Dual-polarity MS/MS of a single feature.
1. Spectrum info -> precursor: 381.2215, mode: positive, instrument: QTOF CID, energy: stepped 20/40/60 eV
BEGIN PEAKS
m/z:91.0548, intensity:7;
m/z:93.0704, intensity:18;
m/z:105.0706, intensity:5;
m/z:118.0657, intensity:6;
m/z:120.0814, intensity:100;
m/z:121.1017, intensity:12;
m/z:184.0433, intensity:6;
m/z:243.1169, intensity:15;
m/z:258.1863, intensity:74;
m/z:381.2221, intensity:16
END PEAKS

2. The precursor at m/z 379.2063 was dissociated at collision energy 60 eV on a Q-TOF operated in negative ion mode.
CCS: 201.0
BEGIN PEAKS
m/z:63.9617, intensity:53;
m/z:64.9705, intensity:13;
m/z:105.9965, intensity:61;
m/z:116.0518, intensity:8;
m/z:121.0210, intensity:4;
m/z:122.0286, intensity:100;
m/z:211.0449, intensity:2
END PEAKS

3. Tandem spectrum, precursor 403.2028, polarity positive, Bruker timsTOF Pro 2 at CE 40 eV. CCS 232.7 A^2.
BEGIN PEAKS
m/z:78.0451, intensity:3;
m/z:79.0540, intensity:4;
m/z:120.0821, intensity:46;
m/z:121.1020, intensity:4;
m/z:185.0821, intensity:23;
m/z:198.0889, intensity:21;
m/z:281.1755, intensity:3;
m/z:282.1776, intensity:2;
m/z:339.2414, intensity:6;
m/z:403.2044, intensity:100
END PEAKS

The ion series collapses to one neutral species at 380.2142 from 381.2215 as [M+H]+, 380.2136 from 379.2063 as [M-H]-, 380.2136 from 403.2028 as [M+Na]+.
- Formula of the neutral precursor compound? C20H32N2O3S
- Formula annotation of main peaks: from the [M-H]- precursor, 122.0286 C3H8NO2S-; 116.0518 C8H6N-; 105.9965 C2H4NO2S-; 64.9705 HO2S-; 63.9617 O2S-
- Compound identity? 3-cyclohexyl-N-[(2-{[(propan-2-yl)sulfamoyl]methyl}phenyl)methyl]propanamide
- Molecular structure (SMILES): CC(C)NS(=O)(=O)Cc1ccccc1CNC(=O)CCC1CCCCC1
